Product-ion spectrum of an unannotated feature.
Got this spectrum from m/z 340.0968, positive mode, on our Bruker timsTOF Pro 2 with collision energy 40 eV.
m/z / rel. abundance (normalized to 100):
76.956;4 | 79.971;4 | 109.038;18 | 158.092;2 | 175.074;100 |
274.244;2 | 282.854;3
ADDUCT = [M+H]+
FORMULA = C14H17N3O5S
SMILES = CCOc1ccc(S(=O)(=O)Nc2cn(C)c(=O)n(C)c2=O)cc1
